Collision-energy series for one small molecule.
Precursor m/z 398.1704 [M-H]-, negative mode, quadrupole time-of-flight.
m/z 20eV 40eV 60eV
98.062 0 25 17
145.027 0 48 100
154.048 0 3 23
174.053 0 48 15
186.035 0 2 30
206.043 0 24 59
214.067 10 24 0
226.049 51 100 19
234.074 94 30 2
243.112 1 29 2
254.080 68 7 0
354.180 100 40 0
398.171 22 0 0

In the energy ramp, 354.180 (C18H23F3N3O-) starts as the base peak and 145.027 (C7H4F3-) ends as it.
1. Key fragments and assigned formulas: 354.180 C18H23F3N3O-, 254.080 C13H11F3NO-, 243.112 C12H14F3N2-, 234.074 C13H10F2NO-, 226.049 C11H7F3NO-, 174.053 C8H7F3N-, 154.048 C8H6F2N-, 145.027 C7H4F3-
2. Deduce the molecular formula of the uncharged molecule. C19H24F3N3O3
3. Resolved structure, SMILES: CN1CCN(c2ccc(C(F)(F)F)cc2CNC(=O)C2(C(=O)O)CCC2)CC1
